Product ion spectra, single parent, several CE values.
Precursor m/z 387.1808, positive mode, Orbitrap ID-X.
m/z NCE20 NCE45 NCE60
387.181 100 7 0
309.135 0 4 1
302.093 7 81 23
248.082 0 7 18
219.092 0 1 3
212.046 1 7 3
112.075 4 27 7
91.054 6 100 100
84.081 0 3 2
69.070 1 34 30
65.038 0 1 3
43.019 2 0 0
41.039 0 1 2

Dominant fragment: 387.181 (C23H23N4O2+) at low energy, 91.054 (C7H7+) at high energy.
Which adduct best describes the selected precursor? [M+H]+. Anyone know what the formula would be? C23H22N4O2. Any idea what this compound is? 5-BENZYL-7-(PIPERIDINE-1-CARBONYL)-4H,5H-PYRAZOLO[1,5-A]QUINOXALIN-4-ONE. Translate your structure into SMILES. O=C(c1ccc2c(c1)n(Cc1ccccc1)c(=O)c1ccnn12)N1CCCCC1.
